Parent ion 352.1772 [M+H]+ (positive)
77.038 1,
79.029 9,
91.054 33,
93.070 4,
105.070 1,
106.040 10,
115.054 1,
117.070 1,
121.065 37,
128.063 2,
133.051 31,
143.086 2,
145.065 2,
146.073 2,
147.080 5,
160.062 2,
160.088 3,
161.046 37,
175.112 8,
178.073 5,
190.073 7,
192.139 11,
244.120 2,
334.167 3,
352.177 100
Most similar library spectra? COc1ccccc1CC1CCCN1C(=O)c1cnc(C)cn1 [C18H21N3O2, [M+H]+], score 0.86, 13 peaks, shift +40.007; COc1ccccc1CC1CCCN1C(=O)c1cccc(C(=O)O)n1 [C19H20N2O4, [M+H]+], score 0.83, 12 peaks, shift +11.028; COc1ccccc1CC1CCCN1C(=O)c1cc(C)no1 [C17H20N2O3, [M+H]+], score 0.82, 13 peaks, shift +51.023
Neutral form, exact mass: 351.1695
Determine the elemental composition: C19H21N5O2
Key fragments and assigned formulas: 192.139 C12H18NO+, 190.073 C8H8N5O+, 175.112 C12H15O+, 161.046 C7H5N4O+, 147.080 C10H11O+, 133.051 C6H5N4+, 121.065 C8H9O+, 91.054 C7H7+
Key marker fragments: 91.054 = benzyl/tropylium
Ring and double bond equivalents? 12
Which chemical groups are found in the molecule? amide; methoxy; benzene ring; pyrrolidine; pyrimidine
Structure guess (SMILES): COc1ccccc1CC1CCCN1C(=O)Cc1nc2ncccn2n1
Instrument: Bruker timsTOF Pro 2
Energy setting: stepped 20/40/60 eV
CCS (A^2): 179.1
